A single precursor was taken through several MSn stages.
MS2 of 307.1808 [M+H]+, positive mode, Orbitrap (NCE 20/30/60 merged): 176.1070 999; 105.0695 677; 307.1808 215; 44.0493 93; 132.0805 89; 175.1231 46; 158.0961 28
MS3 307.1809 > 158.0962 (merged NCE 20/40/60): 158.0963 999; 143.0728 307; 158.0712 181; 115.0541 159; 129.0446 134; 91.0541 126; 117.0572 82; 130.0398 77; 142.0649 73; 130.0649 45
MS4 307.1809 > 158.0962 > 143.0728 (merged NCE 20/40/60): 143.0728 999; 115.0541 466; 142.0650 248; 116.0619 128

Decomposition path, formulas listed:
C20H23N2O+ -(C9H11NO)-> C11H12N+ -(CH3)-> C10H9N+
- Predicted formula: C20H22N2O
- Tentative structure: Cc1cccc(CC(=O)NCCn2c(C)cc3ccccc32)c1
